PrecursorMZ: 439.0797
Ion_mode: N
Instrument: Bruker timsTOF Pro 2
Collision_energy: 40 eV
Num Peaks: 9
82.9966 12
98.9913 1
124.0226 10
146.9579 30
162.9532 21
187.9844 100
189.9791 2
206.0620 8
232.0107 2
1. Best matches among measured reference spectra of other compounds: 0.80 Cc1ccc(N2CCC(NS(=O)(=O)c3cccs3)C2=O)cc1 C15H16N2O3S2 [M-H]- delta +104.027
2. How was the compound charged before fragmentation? [M-H]-
3. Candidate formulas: C22H20N2O4S2 (+1.2 ppm), C17H15F3N6O3S (-2.0 ppm), C21H16F4O6 (-3.0 ppm), C18H24Cl2F2N2O2S (-7.7 ppm); 327 CHNOPSFCl formulas within 10 ppm
4. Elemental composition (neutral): C22H20N2O4S2
5. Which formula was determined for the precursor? C22H19N2O4S2-
6. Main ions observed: 206.0620 C14H8NO-, 187.9844 C6H6NO2S2-, 146.9579 C4H3O2S2-, 82.9966 C4H3S-
7. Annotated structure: C1COCCN1S(=O)(=O)c1ccsc1C(=O)Nc1ccc2c(c1)Cc1ccccc1-2
